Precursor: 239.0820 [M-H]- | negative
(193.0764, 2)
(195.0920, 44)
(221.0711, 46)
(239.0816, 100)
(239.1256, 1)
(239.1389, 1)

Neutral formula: C14H12N2O2
Into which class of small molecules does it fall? Alkaloids and derivatives > Harmala alkaloids
Anyone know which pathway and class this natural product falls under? Alkaloids; Tryptophan alkaloids; Carboline alkaloids
Known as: 3-(9H-pyrido(3,4-b)indol-1-yl)propanoic acid
SMILES: O=C(O)CCc1nccc2c1[nH]c1ccccc12
Literature-reported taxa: Picrasma quassioides, Eurycoma longifolia and others
Instrument: Orbitrap ID-X
Which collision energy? NCE 20
